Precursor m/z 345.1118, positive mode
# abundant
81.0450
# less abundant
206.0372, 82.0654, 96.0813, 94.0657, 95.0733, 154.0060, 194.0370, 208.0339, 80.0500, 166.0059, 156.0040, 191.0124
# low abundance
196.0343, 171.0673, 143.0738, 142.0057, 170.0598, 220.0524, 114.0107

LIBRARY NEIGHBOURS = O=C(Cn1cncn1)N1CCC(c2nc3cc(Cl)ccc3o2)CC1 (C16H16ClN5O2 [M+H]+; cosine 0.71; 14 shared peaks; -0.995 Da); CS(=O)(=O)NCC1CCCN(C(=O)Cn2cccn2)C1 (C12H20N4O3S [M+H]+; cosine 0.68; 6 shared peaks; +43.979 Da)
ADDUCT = [M+H]+
FORMULA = C17H17ClN4O2
PRECURSOR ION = C17H18ClN4O2+
FRAGMENTS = 206.0372 C11H9ClNO+; 82.0654 C5H8N+; 81.0450 C4H5N2+
GROUPS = amide; benzene ring; piperidine; pyrazole; aryl chloride
SMILES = O=C(Cn1cccn1)N1CCC(c2nc3cc(Cl)ccc3o2)CC1
INSTRUMENT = Bruker timsTOF Pro 2
COLLISION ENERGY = 60 eV
CCS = 175.1
